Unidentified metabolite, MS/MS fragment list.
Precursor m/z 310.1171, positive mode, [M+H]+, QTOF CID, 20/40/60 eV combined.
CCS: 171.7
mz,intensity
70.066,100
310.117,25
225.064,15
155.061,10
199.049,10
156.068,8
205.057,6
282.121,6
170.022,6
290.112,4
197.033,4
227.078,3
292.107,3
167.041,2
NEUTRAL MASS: 309.1089
FORMULA: C15H14F3N3O
RDBE: 9
SMILES: N(c1ccc(C#N)c(C(F)(F)F)c1)C1CCN(C2CC2)C1=O
